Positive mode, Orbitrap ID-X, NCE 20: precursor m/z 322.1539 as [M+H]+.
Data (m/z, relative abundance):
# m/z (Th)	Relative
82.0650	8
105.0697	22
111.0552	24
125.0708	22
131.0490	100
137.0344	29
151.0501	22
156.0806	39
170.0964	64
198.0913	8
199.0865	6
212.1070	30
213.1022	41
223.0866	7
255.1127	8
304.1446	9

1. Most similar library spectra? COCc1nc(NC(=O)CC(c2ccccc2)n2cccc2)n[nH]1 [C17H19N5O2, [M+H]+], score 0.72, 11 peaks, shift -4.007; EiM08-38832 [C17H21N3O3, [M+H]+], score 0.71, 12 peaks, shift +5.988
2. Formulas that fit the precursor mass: C11H23N5O4S (-1.4 ppm), C11H20F5N3O2 (-2.9 ppm), C19H19N3O2 (-3.4 ppm); 17 CHNOPSFCl formulas within 5 ppm
3. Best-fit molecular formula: C19H19N3O2
4. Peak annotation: 213.1022 C13H13N2O+; 170.0964 C12H12N+; 131.0490 C9H7O+
5. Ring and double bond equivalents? 12
6. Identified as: N-(2-methoxypyridin-3-yl)-3-phenyl-3-(1H-pyrrol-1-yl)propanamide
7. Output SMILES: COc1ncccc1NC(=O)CC(c1ccccc1)n1cccc1
